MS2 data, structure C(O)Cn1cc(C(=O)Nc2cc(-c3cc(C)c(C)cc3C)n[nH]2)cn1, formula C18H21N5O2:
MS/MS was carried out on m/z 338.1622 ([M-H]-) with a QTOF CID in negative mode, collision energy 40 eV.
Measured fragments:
strong (>30%): 200.1194 [C12H14N3-] 226.0991 [C13H12N3O-]
medium (5-30%): 252.1145
weak (<5%): 81.0461 [C4H5N2-] 111.0568 [C5H7N2O-] 212.1196 [C13H14N3-] 224.1198 281.1417
